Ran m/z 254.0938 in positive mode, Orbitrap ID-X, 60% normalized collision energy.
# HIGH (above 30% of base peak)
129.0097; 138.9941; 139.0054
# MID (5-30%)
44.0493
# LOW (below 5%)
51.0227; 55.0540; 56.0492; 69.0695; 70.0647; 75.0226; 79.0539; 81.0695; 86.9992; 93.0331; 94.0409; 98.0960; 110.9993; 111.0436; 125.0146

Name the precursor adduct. [M+H]+. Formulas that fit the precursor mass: C11H12FN3O3 (+1.0 ppm), C13H16ClNO2 (-1.7 ppm), C7H11N9S (+2.8 ppm); 9 CHNOPSFCl formulas within 5 ppm. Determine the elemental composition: C13H16ClNO2. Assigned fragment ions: 138.9941 C7H4ClO+; 110.9993 C6H4Cl+; 98.0960 C6H12N+; 93.0331 C6H5O+; 44.0493 C2H6N+. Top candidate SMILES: O=C(c1ccc(Cl)cc1)N1CCCCC1CO.
